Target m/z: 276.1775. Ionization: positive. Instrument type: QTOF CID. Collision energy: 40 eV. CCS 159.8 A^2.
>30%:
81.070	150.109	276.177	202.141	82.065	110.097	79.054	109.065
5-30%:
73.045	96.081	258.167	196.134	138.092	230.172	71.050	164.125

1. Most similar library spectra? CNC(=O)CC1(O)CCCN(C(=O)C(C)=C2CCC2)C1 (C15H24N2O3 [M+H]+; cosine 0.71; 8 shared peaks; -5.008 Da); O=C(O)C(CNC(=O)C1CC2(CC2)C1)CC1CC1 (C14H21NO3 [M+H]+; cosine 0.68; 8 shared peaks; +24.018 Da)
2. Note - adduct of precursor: [M+H]+
3. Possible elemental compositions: C9H21N7O3 (-1.3 ppm), C14H23F2NO2 (+2.0 ppm), C17H25NS (-2.0 ppm), C17H22FNO (+6.1 ppm); 6 CHNOPSFCl formulas within 10 ppm
4. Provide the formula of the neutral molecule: C14H23F2NO2
5. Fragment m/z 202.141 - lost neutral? C3H6O2
6. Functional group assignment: carboxylic acid, tertiary amine, piperidine
7. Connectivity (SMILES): FC(F)CC(CC)CN1CCC2(CC1)CC2C(=O)O
